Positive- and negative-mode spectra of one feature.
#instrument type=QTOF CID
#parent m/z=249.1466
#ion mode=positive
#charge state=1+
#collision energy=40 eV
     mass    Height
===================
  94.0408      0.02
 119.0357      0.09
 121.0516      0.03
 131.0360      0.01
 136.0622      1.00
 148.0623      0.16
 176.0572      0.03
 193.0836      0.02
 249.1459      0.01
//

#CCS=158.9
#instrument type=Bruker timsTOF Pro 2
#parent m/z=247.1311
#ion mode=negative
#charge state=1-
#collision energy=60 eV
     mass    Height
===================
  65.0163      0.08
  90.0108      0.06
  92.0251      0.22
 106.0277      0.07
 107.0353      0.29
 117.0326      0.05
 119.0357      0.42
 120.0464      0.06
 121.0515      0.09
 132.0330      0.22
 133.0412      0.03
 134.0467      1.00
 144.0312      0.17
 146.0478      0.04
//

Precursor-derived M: 248.1393 from 249.1466 as [M+H]+, 248.1384 from 247.1311 as [M-H]-.
Formula	C11H16N6O
Fragments	from the [M+H]+ precursor, 148.0623 C6H6N5+, 136.0622 C5H6N5+, 119.0357 C5H3N4+
Smiles	CC(CC)NC(=O)Cn1cnc2c(N)ncnc21
